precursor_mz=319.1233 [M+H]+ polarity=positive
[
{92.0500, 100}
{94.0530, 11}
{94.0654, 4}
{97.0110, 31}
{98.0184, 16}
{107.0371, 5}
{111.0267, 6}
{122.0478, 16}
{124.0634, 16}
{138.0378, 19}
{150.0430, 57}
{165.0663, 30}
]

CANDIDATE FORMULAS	C15H18N4O2S (+3.1 ppm), C17H16F2N2O2 (-6.2 ppm), C18H20FO2P (-7.8 ppm); 59 CHNOPSFCl formulas within 10 ppm
FORMULA	C15H18N4O2S
SMILES	c1(C2CC2)csc(CNC(=O)Nc2nc(C)ccc2OC)n1
INSTRUMENT	Bruker timsTOF Pro 2
COLLISION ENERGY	60 eV
